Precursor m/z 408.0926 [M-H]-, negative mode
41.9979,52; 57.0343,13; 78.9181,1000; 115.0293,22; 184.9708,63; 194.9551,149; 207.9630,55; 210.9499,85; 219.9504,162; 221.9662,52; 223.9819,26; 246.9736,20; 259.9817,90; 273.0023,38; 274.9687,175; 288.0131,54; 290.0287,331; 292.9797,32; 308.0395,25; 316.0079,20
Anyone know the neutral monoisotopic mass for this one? 409.1001. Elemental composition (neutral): C18H24BrN3O3. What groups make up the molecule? amide; aniline nitrogen; carbamate; benzene ring; piperidine; pyrrolidine; aryl bromide. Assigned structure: CC(C)(C)OC(=O)N1C2CCC(C2)C1C(=O)Nc1ccc(Br)cc1N. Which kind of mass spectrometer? Orbitrap ID-X. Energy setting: 60% (normalized).
